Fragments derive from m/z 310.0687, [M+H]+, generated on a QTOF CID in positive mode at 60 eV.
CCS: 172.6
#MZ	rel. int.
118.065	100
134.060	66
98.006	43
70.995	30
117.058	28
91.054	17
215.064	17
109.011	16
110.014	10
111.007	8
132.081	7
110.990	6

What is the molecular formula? C13H15N3O2S2. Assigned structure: CNS(=O)(=O)c1ccc2c(c1)CCN2Cc1cscn1.
